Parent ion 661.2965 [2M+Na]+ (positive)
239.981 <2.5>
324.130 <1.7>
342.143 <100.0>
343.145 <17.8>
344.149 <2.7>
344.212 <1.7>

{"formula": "C16H21N3O4", "instrument": "Bruker timsTOF Pro 2", "collision_energy": "60 eV", "ccs": "236.2"}
